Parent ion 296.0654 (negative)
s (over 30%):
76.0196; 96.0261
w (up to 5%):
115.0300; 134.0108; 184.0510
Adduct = [M-H]-
Candidate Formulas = C13H10F3N3O2 (+0.6 ppm), C12H21Cl2NOS (+2.0 ppm), C18H13ClFN (+2.1 ppm); 45 CHNOPSFCl formulas within 10 ppm
Formula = C13H10F3N3O2
Fragments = 96.0261 C5H3FN-; 76.0196 C5H2N-
Groups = amide, pyridine, aryl fluoride
Smiles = N(C(=O)c1ccncc1F)c1cccc(OCC(F)F)n1
Name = N-[6-(2,2-difluoroethoxy)pyridin-2-yl]-3-fluoropyridine-4-carboxamide
Instrument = Bruker timsTOF Pro 2
Collision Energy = 60 eV
Ccs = 163.1
